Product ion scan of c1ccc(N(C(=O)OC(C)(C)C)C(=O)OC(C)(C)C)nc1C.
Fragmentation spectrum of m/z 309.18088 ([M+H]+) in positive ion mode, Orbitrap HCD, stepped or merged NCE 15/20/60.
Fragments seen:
92.04932 5
109.07584 31
110.05983 13
135.05514 35
153.06575 100
209.12869 4
